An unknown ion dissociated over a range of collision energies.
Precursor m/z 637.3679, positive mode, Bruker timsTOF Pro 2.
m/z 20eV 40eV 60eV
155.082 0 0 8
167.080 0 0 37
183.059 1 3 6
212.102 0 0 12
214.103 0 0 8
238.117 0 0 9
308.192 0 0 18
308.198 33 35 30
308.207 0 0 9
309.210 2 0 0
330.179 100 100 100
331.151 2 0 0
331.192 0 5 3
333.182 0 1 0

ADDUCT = [2M+Na]+
FRAGMENTS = 330.179 C16H25N3NaO3+, 212.102 C9H14N3O3+, 167.080 C8H11N2O2+
FORMULA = C16H25N3O3
SMILES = COC(=O)c1c(C)nn(CC(=O)N2C(C)CCCC2C)c1C
